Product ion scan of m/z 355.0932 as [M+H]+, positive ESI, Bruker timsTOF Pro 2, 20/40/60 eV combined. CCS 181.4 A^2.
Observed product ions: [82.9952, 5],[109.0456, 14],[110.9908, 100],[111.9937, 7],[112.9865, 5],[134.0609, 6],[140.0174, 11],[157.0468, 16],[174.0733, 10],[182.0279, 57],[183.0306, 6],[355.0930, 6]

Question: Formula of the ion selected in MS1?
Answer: C16H17F2N2O3S+
Question: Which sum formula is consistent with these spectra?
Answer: C16H16F2N2O3S
Question: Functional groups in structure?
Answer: amide, benzene ring, thiophene
Question: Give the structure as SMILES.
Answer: O=C(CCNC(=O)c1ccsc1)NCc1ccccc1OC(F)F
